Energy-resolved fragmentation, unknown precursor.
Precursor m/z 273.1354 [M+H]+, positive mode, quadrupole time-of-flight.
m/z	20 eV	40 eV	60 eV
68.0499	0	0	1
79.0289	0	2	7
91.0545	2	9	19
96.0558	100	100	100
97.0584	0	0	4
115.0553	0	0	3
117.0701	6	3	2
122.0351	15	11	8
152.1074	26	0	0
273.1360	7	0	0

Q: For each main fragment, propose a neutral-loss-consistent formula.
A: 152.1074 C9H14NO+, 122.0351 C5H4N3O+, 96.0558 C4H6N3+, 91.0545 C7H7+
Q: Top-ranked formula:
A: C14H16N4O2
Q: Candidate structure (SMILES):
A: O=C(Nc1cccnn1)NC(CO)Cc1ccccc1
